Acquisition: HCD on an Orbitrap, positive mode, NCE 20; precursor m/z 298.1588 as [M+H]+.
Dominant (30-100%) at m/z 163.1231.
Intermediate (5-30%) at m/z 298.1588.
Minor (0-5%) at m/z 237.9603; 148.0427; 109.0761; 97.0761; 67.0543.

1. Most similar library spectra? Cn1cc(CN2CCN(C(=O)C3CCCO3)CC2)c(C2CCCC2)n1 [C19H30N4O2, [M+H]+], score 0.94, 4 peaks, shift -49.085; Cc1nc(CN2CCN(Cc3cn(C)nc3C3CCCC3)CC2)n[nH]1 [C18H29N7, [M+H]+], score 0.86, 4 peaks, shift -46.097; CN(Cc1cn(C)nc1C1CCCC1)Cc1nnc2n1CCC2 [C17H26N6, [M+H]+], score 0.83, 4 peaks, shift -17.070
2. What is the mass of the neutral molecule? 297.1511
3. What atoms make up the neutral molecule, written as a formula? C14H23N3O2S
4. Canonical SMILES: C(c1cn(C)nc1C1CCCC1)N1CCS(=O)(=O)CC1
